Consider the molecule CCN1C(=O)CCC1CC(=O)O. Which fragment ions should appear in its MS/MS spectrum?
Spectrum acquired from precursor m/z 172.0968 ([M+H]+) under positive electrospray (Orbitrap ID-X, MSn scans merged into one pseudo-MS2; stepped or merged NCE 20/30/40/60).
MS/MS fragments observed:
strong (>30%): 112.0756 [C6H10NO+] 84.0444 [C4H6NO+] 172.0969 [C8H14NO3+]
medium (5-30%): 56.0495 [C3H6N+] 41.0386 [C3H5+] 44.0132 [CH2NO+] 84.0808 [C5H10N+]
weak (<5%): 126.0912 [C7H12NO+] 98.0964 [C6H12N+]
